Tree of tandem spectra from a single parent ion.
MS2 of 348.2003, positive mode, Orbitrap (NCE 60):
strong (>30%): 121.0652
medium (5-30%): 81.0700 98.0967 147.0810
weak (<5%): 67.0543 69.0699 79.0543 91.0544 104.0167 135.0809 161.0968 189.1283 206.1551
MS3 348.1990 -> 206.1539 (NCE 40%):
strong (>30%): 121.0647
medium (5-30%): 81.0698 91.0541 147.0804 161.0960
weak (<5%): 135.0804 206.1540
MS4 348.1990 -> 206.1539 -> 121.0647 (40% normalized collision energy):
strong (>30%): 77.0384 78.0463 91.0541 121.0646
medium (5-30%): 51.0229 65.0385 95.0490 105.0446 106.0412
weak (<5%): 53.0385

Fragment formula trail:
C20H30NO2S+ -(C7H10OS)-> C13H20NO+ -(C5H11N)-> C8H9O+
Question: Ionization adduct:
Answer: [M+H]+
Question: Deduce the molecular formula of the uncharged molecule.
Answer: C20H29NO2S
Question: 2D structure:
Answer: COc1ccc(C2CCCCN(C(=O)CSC3CCCC3)C2)cc1
